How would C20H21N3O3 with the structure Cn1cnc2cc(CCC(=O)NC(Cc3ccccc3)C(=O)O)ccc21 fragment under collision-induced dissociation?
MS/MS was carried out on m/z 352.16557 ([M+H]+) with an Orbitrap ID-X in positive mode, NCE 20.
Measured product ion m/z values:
mass = [145.07620, 187.08680, 205.09740, 306.16036, 352.16571]
h = [10, 22, 3, 5, 100]
annotation = ["C9H9N2+", "C11H11N2O+", "", "C19H20N3O+", "C20H22N3O3+"]
